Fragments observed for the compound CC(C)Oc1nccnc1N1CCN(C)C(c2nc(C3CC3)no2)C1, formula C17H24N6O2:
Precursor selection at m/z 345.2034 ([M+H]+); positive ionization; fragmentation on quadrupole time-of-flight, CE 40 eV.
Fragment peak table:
82.0658   448 C5H8N+, 83.0631   87,
97.0770   28 C5H9N2+, 98.0845   49 C5H10N2+,
112.0511   107 C4H6N3O+, 136.0511   83 C6H6N3O+,
144.0564   26 C8H6N3+, 150.0668   76 C7H8N3O+,
162.0666   249 C8H8N3O+, 163.0656   37,
165.0780   27 C7H9N4O+, 178.0855   300,
192.1030   31, 193.1089   1000 C9H13N4O+,
220.1325   28, 235.1561   103 C12H19N4O+
